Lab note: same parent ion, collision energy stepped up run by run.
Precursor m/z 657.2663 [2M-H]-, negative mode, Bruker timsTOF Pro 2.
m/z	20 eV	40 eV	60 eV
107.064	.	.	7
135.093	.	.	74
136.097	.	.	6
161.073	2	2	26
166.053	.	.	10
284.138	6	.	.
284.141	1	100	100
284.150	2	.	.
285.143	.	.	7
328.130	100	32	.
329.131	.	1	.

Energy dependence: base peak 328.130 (C17H18N3O4-) at low CE -> 284.141 (C16H18N3O2-) at high CE.
Fragments	328.130 C17H18N3O4-, 284.141 C16H18N3O2-, 161.073 C9H9N2O-, 135.093 C8H11N2-
Formula	C17H19N3O4
Smiles	O=C(O)C1c2ccoc2CCN1C(=O)Cc1n[nH]c2c1CCCC2
